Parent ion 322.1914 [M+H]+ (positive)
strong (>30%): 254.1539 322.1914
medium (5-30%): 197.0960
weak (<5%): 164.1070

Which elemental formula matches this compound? C20H23N3O
What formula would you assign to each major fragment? 254.1539 C17H20NO+, 197.0960 C14H13O+, 164.1070 C10H14NO+
Total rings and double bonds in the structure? 11
Connectivity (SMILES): c1ccc(COc2cccc(CNCCCn3ccnc3)c2)cc1
Instrument: Orbitrap ID-X
CE: NCE 20%
